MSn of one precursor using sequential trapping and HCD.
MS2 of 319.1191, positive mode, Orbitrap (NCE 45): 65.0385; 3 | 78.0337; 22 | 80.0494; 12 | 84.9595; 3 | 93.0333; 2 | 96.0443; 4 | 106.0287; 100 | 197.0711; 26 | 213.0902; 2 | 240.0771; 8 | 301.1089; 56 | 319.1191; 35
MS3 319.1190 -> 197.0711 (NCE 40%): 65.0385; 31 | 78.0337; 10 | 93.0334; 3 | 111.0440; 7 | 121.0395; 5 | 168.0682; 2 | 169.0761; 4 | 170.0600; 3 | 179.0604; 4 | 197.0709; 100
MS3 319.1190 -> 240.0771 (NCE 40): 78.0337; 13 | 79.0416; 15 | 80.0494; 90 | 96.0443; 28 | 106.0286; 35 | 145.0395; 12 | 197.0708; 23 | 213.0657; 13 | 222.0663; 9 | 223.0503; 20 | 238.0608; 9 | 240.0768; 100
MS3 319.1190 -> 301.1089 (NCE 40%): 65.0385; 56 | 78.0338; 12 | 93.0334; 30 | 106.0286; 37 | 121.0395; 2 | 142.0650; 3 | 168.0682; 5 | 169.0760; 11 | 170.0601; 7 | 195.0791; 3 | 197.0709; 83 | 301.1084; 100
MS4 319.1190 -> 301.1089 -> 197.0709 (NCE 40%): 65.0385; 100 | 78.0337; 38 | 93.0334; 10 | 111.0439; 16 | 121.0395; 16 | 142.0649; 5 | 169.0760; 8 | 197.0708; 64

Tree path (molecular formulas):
C18H15N4O2+ -(C6H6N2O)-> C12H9N2O+
C18H15N4O2+ -(C5H5N)-> C13H10N3O2+
C18H15N4O2+ -(H2O)-> C18H13N4O+ -(C6H4N2)-> C12H9N2O+
What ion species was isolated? [M+H]+. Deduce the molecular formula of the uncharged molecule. C18H14N4O2. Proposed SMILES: O=C(Nc1ccccc1NC(=O)c1cccnc1)c1cccnc1.
